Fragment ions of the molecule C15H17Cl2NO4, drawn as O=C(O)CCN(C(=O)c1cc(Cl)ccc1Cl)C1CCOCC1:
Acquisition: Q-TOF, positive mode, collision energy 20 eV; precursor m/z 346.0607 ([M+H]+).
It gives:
83.0499 78
85.0655 73
114.0931 55
172.9563 609
201.9838 34
204.0009 75
243.9930 999
262.0035 399
286.0402 83
328.0493 589
346.0608 173
Collision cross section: 170.0
